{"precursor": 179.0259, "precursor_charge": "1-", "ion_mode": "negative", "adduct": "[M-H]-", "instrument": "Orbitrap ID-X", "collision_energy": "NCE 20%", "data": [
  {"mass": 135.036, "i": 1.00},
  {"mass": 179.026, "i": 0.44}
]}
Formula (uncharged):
C8H5FN2O2
Which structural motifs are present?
carboxylic acid, benzene ring, imidazole, aryl fluoride
Propose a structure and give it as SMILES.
O=C(O)c1cc(F)cc2[nH]cnc12
